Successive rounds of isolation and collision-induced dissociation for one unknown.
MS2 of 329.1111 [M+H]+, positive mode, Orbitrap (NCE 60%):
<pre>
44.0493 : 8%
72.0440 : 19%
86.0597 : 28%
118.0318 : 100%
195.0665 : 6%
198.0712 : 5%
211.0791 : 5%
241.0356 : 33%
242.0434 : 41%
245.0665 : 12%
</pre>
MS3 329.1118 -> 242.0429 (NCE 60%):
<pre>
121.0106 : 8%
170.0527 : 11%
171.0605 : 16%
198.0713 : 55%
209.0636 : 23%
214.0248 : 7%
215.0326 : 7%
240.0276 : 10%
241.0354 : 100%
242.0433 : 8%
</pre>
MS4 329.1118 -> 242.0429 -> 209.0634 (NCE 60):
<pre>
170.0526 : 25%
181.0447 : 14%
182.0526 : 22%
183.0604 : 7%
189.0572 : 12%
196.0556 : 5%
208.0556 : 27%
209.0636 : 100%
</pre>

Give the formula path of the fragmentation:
C18H18FN2OS+ -(C4H9NO)-> C14H9FNS+ -(HS)-> C14H8FN+
Formula	C18H17FN2OS
Smiles	CC(=O)NCCSc1c(-c2ccc(F)cc2)[nH]c2ccccc12
